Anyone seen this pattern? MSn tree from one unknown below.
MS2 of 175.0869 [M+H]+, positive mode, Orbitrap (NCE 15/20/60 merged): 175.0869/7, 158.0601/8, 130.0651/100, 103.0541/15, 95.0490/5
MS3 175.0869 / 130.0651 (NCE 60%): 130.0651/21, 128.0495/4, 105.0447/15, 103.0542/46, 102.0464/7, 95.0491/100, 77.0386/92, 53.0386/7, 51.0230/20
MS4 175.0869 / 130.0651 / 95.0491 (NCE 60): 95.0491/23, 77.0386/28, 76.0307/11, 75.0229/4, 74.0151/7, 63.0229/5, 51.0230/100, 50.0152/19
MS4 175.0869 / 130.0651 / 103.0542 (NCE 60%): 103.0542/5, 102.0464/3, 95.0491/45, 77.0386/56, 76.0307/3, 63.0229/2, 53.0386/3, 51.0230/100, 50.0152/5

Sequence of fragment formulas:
C10H11N2O+, minus CH3NO gives C9H8N+, minus CHN gives C8H7+
Based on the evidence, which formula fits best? C10H10N2O. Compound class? Indoles and derivatives / Indoles. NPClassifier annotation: Alkaloids / Tryptophan alkaloids / Simple indole alkaloids. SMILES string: NC(=O)Cc1c[nH]c2ccccc12. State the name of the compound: indole-3-acetamide. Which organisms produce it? Pseudomonas savastanoi, Arabidopsis thaliana.
